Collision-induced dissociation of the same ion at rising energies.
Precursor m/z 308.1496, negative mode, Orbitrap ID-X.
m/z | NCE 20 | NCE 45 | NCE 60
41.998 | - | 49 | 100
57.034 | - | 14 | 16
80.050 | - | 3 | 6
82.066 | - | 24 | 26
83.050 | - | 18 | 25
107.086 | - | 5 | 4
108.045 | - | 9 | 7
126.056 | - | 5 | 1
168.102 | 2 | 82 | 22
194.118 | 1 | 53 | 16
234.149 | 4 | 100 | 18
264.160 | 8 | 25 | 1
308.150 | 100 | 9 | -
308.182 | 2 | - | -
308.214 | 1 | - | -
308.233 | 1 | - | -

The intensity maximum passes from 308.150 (C16H22NO5-) at low energy to 41.998 (CNO-) at high energy.
Adduct	[M-H]-
Fragments	264.160 C15H22NO3-, 234.149 C14H20NO2-, 194.118 C11H16NO2-, 168.102 C9H14NO2-, 83.050 C5H7O-, 82.066 C5H8N-, 57.034 C3H5O-, 41.998 CNO-
Formula	C16H23NO5
Smiles	O=C(O)C12COCC1CN(C(=O)C1(C3CC3)CCOCC1)C2
